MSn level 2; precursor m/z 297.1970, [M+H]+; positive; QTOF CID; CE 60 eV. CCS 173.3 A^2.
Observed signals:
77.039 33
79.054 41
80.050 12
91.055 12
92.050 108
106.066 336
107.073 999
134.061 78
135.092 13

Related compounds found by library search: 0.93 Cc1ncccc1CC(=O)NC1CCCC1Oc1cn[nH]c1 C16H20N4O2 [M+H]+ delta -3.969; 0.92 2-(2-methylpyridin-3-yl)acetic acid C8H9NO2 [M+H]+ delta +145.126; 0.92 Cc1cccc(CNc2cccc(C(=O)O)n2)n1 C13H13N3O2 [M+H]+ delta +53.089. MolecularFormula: C19H24N2O. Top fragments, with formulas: 134.061 C8H8NO+, 107.073 C7H9N+, 106.066 C7H8N+, 92.050 C6H6N+, 79.054 C6H7+. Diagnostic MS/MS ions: 77.039 = phenyl. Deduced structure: Cc1ccc(CC(=O)NC(C)C(C)(C)c2ccccc2)cn1.
